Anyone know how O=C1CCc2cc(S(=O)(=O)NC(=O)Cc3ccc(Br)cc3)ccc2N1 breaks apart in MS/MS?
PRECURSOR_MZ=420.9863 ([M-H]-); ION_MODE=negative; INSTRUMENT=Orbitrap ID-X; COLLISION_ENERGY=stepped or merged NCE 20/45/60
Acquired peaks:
78.9183|76 [Br-]
145.0527|24 [C9H7NO-]
161.0476|27
161.0714|30
171.0558|34
225.0333|76 [C9H9N2O3S-]
251.0126|23 [C10H7N2O4S-]
420.9861|100 [C17H14BrN2O4S-]
